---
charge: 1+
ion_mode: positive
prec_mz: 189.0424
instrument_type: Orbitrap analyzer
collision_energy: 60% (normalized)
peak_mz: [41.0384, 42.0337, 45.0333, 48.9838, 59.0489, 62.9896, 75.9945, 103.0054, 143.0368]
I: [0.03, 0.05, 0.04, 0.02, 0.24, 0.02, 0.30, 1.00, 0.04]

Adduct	[M+H]+
Formula	C7H9ClN2O2
Rdbe	4
Smiles	CC(C)(C(=O)O)n1cc(Cl)cn1
